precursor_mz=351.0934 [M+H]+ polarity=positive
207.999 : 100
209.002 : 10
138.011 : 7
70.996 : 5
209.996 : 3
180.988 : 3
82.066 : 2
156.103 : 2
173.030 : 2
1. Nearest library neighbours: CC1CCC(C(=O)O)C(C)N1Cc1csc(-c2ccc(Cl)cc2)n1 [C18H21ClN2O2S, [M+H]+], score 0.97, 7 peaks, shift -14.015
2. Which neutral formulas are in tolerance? C17H19ClN2O2S (+1.6 ppm), C15H21ClFO4P (+3.2 ppm), C12H16F6N2OS (-7.5 ppm); 117 CHNOPSFCl formulas within 10 ppm
3. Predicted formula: C17H19ClN2O2S
4. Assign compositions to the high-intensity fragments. 207.999 C10H7ClNS+
5. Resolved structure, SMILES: COC(=O)C1CCN(Cc2csc(-c3ccc(Cl)cc3)n2)CC1
6. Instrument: Bruker timsTOF Pro 2
7. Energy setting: 40 eV
8. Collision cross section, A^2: 185.3
